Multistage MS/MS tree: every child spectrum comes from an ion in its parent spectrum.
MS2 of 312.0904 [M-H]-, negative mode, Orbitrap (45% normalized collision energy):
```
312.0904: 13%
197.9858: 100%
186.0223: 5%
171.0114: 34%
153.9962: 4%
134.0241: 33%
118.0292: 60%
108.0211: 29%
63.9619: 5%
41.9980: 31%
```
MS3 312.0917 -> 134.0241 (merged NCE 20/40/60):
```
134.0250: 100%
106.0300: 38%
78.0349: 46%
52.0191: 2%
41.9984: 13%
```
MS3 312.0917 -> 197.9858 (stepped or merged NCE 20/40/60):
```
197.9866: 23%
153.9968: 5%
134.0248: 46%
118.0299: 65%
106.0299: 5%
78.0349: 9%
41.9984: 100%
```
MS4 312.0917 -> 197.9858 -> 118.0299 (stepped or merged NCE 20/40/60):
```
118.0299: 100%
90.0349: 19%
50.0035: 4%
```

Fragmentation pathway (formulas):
C14H18NO5S- -(C7H14O)-> C7H4NO4S-
{"formula": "C14H19NO5S", "smiles": "c1cc(OC)ccc1S(=O)(=O)NC(=O)C(C)OCC1CC1"}
